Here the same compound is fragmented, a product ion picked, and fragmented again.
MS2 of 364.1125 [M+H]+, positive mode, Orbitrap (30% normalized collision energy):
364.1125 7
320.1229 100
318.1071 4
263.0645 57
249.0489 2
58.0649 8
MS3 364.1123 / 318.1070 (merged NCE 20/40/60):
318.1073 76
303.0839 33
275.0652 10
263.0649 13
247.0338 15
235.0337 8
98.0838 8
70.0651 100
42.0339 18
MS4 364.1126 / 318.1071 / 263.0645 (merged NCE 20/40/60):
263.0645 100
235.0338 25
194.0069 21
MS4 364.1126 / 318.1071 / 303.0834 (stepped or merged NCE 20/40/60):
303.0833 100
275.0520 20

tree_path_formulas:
C17H19FN3O3S+, minus CH2O2 gives C16H17FN3OS+, minus C3H5N gives C13H12FN2OS+
C17H19FN3O3S+, minus CH2O2 gives C16H17FN3OS+, minus CH3 gives C15H14FN3OS+
What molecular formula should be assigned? C17H18FN3O3S. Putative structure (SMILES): CN1CCN(c2c(F)cc3c(=O)c(C(=O)O)cn4c3c2SCC4)CC1. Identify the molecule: Rufloxacin.
